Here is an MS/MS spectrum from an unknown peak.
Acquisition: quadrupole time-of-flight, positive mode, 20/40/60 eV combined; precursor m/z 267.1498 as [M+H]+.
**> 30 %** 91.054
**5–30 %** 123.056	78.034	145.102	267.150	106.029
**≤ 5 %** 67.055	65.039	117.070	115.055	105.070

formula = C17H18N2O
smiles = O=C(NCC1(c2ccccc2)CCC1)c1ccccn1
